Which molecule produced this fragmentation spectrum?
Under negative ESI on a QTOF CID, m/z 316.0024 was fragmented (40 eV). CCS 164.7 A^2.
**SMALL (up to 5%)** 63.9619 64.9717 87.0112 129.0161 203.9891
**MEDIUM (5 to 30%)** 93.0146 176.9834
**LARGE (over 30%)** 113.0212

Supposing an [M-H]- ion, M works out to 316.0024 + 1.0073 = 317.0097 Da.
With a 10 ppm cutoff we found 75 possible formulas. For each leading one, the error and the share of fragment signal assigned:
C8H8ClN7O3S -0.3 ppm, 100%
C8H7F4N3O4S +1.1 ppm, 100%
C13H10ClF2NO2S +2.5 ppm, 100%
C13H7N3O5S -3.0 ppm, 100%
C13H10ClF2NO2S and C13H7N3O5S explain the fragments about equally well. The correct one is C13H10ClF2NO2S (+2.5 ppm, RDBE 8).
Interpretation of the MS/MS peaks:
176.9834 C6H3F2O2S-, loss of C7H6ClN
113.0212 C6H3F2-, loss of C7H6ClNO2S
93.0146 C6H2F-, loss of C7H7ClFNO2S
Here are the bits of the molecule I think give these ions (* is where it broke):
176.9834 *S(=O)(=O)c1ccc(F)c(F)c1
113.0212 *c1ccc(F)c(F)c1
It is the C13H10ClF2NO2S compound drawn as O=S(=O)(NCc1ccccc1Cl)c1ccc(F)c(F)c1.
